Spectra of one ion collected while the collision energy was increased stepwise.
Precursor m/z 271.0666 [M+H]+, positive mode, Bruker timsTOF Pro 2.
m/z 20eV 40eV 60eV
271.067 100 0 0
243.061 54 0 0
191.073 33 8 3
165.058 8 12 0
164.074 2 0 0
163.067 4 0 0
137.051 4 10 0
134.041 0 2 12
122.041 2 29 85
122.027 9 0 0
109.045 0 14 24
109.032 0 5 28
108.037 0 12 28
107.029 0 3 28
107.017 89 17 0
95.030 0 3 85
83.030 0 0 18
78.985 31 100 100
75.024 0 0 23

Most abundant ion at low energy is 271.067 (C10H12FN4O2S+); at high energy it is 78.985 (CH3O2S+).
- Candidate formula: C10H11FN4O2S
- Putative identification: 5-(3-fluorophenyl)-2-(2-methanesulfonylethyl)-2H-1,2,3,4-tetrazole
- Connectivity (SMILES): CS(=O)(=O)CCn1nnc(-c2cccc(F)c2)n1
